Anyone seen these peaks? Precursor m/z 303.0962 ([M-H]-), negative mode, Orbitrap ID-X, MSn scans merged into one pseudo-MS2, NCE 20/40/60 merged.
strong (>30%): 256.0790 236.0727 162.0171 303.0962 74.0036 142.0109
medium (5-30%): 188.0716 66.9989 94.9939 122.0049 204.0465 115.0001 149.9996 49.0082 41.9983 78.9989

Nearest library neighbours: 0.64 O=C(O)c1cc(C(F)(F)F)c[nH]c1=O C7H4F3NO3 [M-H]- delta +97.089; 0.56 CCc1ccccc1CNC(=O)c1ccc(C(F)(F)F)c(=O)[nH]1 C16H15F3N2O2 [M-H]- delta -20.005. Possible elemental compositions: C13H15F3N2O3 (0.0 ppm), C11H17F5N2S (+0.7 ppm), C11H12N8O3 (+0.8 ppm), C9H17N6O4P (-4.6 ppm); 23 CHNOPSFCl formulas within 5 ppm. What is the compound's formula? C13H15F3N2O3. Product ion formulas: 256.0790 C12H12F2NO3-, 188.0716 C11H10NO2-, 162.0171 C6H3F3NO-, 142.0109 C6H2F2NO-, 74.0036 C5N-. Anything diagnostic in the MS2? 41.9983 = cyanate. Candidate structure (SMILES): COC1CCN(C(=O)c2cc(C(F)(F)F)c[nH]c2=O)CC1.
